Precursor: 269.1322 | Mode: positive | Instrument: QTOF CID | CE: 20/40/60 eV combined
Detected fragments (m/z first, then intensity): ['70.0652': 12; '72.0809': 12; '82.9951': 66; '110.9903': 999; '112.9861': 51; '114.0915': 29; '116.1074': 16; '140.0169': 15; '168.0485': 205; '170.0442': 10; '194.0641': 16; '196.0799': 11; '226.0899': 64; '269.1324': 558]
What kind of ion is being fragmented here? [M+H]+. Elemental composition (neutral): C13H20N2O2S. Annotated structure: O=C(c1cccs1)N1CCCN(CCCO)CC1.
